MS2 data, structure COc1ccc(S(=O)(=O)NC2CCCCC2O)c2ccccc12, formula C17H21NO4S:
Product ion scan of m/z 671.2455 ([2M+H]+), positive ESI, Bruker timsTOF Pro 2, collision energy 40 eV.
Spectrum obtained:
(98.0966 1.00) C6H12N+
(157.0659 0.06) C11H9O+
(173.0594 0.08)
(318.1143 0.10) C17H20NO3S+
(336.1280 0.09) C17H22NO4S+
Collision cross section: 253.4
